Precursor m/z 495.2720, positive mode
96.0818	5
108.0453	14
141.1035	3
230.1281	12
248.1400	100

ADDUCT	[2M+H]+
FORMULA	C13H17N3O2
RDBE	7
GROUPS	amide, secondary amine, pyridine, pyrrolidine
SMILES	O=C(NCc1ccc[nH]c1=O)C12CCC1CNC2
INSTRUMENT	Bruker timsTOF Pro 2
COLLISION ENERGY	40 eV
CCS	219.3
